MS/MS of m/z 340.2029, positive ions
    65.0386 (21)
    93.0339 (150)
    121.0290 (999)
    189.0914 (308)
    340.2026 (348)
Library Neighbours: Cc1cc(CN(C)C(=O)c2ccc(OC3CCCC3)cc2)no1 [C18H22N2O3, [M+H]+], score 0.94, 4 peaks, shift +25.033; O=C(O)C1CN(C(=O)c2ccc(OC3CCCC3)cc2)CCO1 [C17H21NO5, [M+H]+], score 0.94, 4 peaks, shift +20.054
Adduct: [M+H]+
Formula: C20H25N3O2
Smiles: C1CCC(Oc2ccc(C(=O)N3CCCC(c4ccn[nH]4)C3)cc2)C1
Instrument: Bruker timsTOF Pro 2
Collision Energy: 20/40/60 eV combined
Ccs: 189.1
